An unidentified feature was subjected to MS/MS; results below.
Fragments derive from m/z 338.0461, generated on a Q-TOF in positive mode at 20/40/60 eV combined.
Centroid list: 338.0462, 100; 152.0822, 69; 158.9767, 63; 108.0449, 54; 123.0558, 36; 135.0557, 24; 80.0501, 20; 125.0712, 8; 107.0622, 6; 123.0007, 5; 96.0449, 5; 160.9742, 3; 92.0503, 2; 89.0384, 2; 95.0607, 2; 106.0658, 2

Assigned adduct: [M+H]+. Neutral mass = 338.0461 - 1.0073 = 337.0388 Da.
10 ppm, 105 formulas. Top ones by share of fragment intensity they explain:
C9H10F2N5O5P +0.2 ppm, 100%
C10H10ClF2N5O4 -0.3 ppm, 100%
C15H13Cl2N3O2 +1.0 ppm, 99%
Tied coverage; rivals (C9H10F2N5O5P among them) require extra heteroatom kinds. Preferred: C15H13Cl2N3O2, +1.0 ppm, RDBE 10.
My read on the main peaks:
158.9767 C7H5Cl2+, loss of C8H9N3O2
152.0822 C7H10N3O+, loss of C8H4Cl2O
135.0557 C7H7N2O+, loss of C8H7Cl2NO
123.0558 C6H7N2O+, loss of C9H7Cl2NO
108.0449 C6H6NO+, loss of C9H8Cl2N2O
Structural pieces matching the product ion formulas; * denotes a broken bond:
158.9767 *Cc1cccc(Cl)c1Cl
152.0822 *N1CCc2nc[nH]c(=O)c2C1
135.0557 *CCc1nc[nH]c(=O)c1C*
Identified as O=C(Cc1cccc(Cl)c1Cl)N1CCc2nc[nH]c(=O)c2C1 (molecular formula C15H13Cl2N3O2).
